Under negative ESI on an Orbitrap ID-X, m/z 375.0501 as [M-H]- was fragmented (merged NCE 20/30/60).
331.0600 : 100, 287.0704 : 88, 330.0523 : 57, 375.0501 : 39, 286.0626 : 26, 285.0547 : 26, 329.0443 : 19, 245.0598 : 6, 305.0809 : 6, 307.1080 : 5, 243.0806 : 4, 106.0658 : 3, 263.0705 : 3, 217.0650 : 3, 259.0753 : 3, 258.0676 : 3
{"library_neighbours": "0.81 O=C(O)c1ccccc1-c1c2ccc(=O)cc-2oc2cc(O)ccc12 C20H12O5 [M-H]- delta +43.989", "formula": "C21H12O7", "smiles": "c1c(O)ccc2c1Oc1cc(O)ccc1C21OC(=O)c2ccc(C(=O)O)cc21", "name": "6-Carboxyfluorescein"}
